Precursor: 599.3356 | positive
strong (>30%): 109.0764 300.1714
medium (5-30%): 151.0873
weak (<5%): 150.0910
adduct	[2M+H]+
formula	C17H21N3O2
fragments	300.1714 C17H22N3O2+; 151.0873 C8H11N2O+; 109.0764 C6H9N2+
smiles	Cc1c(CCC(=O)N2c3ccccc3OCC2C)cnn1C
instrument	Bruker timsTOF Pro 2
collision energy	stepped 20/40/60 eV
ccs	236.7
